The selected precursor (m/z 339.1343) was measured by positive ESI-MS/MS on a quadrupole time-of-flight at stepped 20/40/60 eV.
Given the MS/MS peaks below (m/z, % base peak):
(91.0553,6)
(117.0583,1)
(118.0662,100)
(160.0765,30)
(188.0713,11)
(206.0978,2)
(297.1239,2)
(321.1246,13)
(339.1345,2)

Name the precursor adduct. [M+H]+. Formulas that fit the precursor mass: C10H20FN6O4P (+0.8 ppm), C19H18N2O4 (+1.1 ppm), C16H28Cl2OS (+9.6 ppm), C11H19FN4O7 (+9.6 ppm); 70 CHNOPSFCl formulas within 10 ppm. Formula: C19H18N2O4. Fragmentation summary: 321.1246 C19H17N2O3+, 188.0713 C11H10NO2+, 160.0765 C10H10NO+, 118.0662 C8H8N+, 91.0553 C7H7+. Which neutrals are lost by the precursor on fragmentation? H2O (water) to 321.1246. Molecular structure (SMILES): CC(=O)N1c2ccccc2CC1C(=O)NCc1cccc(C(=O)O)c1.
